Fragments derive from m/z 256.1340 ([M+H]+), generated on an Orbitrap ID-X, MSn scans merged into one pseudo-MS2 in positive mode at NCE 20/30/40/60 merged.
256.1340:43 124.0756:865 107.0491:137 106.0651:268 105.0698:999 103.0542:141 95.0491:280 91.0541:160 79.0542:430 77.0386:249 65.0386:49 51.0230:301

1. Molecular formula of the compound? C16H17NO2
2. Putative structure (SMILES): Cc1ccc(O)c(NC(=O)CCc2ccccc2)c1
